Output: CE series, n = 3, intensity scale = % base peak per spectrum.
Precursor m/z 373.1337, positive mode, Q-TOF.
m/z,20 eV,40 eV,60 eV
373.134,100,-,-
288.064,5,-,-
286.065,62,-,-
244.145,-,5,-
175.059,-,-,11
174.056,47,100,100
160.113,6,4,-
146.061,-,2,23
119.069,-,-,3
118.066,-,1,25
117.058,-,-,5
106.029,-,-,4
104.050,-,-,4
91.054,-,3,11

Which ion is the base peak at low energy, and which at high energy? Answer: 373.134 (C18H21N4O3S+) and 174.056 (C10H8NO2+), respectively.
Question: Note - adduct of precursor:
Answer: [M+H]+
Question: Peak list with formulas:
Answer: 286.065 C14H12N3O2S+; 174.056 C10H8NO2+; 146.061 C9H8NO+; 118.066 C8H8N+; 91.054 C7H7+
Question: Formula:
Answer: C18H20N4O3S
Question: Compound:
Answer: N-{4-[(morpholin-4-yl)methyl]-1,3-thiazol-2-yl}-2-oxo-1,2,3,4-tetrahydroquinoline-6-carboxamide
Question: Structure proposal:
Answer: O=C1CCc2cc(C(=O)Nc3nc(CN4CCOCC4)cs3)ccc2N1
